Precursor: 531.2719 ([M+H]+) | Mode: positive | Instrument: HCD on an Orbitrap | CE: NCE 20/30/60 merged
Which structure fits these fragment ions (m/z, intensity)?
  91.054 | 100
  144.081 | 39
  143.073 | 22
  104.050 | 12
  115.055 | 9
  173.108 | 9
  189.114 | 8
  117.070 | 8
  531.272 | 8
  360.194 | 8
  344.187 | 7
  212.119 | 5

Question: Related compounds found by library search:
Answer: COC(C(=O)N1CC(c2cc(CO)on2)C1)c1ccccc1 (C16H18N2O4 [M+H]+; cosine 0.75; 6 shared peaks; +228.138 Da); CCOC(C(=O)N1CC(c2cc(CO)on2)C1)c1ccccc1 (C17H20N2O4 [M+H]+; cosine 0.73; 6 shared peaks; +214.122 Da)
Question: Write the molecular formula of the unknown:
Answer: C30H30N10
Question: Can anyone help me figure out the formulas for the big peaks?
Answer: 360.194 C20H22N7+; 189.114 C10H13N4+; 91.054 C7H7+
Question: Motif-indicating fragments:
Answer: 91.054 = benzyl/tropylium
Question: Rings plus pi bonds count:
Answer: 21
Question: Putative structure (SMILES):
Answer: c1ccc(Cn2cc(CN(Cc3cn(Cc4ccccc4)nn3)Cc3cn(Cc4ccccc4)nn3)nn2)cc1
